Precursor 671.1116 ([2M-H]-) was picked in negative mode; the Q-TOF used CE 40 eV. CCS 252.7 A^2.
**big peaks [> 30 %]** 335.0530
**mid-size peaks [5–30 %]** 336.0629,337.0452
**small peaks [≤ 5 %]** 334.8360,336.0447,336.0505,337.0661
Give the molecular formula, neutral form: C15H16N2O3S2.
